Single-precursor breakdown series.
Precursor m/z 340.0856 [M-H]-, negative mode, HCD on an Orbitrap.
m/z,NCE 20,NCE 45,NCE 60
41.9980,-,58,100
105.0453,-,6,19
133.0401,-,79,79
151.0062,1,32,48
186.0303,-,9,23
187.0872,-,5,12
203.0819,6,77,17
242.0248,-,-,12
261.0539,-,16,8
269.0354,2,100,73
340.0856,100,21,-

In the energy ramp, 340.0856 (C18H15ClN3O2-) starts as the base peak and 41.9980 (CNO-) ends as it.
{"formula": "C18H16ClN3O2", "smiles": "n1oc(-c2ccc(NC(=O)C(C)C)cc2)nc1-c1ccc(Cl)cc1", "name": "N-{4-[3-(4-chlorophenyl)-1,2,4-oxadiazol-5-yl]phenyl}-2-methylpropanamide"}
